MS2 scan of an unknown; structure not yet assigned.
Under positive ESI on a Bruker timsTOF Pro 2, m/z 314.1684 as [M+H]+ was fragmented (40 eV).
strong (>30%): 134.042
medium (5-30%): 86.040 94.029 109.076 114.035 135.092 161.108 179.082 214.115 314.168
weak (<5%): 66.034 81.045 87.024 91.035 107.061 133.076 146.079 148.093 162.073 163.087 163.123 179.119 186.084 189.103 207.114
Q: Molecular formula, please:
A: C15H21F2N3O2
Q: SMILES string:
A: CCn1cc(C2OCCCC2C(=O)N2CCC(F)(F)C2)cn1
Q: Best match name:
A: rac-4-[(2R,3R)-3-(3,3-difluoropyrrolidine-1-carbonyl)oxan-2-yl]-1-ethyl-1H-pyrazole
